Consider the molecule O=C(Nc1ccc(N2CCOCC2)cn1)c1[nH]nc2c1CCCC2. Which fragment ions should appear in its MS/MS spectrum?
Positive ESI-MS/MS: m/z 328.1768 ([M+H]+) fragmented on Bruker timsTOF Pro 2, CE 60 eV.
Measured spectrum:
strong (>30%): 149.071
medium (5-30%): 77.039 121.040 96.069 94.066 95.061 180.114
weak (<5%): 80.050
CCS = 184.6
